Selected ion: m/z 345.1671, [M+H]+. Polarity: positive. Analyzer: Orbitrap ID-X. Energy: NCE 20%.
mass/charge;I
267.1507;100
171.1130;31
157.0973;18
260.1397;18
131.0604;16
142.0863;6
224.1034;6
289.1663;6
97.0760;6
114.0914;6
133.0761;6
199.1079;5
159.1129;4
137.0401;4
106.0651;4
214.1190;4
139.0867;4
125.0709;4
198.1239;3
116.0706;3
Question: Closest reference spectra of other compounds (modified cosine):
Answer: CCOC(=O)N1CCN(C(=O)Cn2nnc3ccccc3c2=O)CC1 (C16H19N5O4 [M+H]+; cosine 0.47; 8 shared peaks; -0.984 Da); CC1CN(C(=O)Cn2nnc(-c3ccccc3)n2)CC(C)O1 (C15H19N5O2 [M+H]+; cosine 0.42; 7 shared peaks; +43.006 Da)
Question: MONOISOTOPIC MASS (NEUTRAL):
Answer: 344.1597
Question: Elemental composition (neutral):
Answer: C16H20N6O3
Question: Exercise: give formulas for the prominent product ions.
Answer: 171.1130 C8H15N2O2+, 157.0973 C7H13N2O2+, 142.0863 C7H12NO2+, 114.0914 C6H12NO+, 97.0760 C5H9N2+
Question: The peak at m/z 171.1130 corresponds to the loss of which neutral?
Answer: C8H6N4O
Question: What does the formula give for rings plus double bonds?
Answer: 10
Question: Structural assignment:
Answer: n1nnn(CC(=O)N2CCN(C(=O)COC)CC2)c1-c1ccccc1
